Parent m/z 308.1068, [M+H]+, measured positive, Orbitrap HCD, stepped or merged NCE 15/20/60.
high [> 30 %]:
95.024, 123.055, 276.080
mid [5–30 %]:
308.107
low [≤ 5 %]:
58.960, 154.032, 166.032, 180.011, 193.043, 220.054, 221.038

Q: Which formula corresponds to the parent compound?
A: C14H17N3O3S
Q: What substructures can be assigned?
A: ester; amide; methoxy; thiophene; pyrazole
Q: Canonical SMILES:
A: CCn1cc(C(=O)Nc2sc(C)c(C)c2C(=O)OC)cn1
